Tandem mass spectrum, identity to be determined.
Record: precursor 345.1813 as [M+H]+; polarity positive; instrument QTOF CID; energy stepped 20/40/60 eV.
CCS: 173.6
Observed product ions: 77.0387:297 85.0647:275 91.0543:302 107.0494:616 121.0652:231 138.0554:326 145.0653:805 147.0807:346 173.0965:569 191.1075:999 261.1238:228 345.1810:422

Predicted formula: C19H24N2O4
Can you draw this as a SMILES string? C(=O)(NCc1cccc(OCC2CCCO2)c1)c1c(CC)noc1C
